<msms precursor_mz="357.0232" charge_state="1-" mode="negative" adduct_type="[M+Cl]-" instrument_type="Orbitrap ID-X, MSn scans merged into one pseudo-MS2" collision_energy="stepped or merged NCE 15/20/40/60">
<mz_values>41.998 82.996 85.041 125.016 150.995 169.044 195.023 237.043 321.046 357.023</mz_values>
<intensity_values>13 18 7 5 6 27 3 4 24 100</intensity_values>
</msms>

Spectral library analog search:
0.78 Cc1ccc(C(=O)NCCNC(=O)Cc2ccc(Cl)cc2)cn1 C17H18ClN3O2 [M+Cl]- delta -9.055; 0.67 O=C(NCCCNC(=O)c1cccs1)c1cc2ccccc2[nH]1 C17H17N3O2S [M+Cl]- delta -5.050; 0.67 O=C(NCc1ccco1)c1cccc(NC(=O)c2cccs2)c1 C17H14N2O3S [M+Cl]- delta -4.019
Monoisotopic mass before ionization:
322.0543
MolecularFormula:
C15H15ClN2O2S
MS2 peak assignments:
321.046 C15H14ClN2O2S-, 169.044 C7H9N2OS-, 85.041 C3H5N2O-, 82.996 C4H3S-, 41.998 CNO-
Diagnostic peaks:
41.998 = cyanate
Identity:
N-(2-{[(4-chlorophenyl)acetyl]amino}ethyl)thiophene-2-carboxamide
SMILES:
O=C(Cc1ccc(Cl)cc1)NCCNC(=O)c1cccs1
